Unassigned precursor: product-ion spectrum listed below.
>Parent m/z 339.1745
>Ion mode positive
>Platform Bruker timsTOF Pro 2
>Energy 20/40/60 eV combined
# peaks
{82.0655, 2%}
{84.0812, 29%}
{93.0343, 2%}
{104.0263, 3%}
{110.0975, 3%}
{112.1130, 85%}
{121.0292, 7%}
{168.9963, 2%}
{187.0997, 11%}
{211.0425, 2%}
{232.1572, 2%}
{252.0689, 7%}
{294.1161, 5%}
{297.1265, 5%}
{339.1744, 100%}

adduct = [M+H]+
diagnostic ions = 84.0812 = tetrahydropyridinium (piperidine type)
formula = C17H26N2O3S
rdbe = 6
groups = amide; tertiary amine; benzene ring; piperidine
smiles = CCN1CCCC(NC(=O)c2ccc(S(=O)(=O)C(C)C)cc2)C1
name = N-(1-ethylpiperidin-3-yl)-4-(propane-2-sulfonyl)benzamide
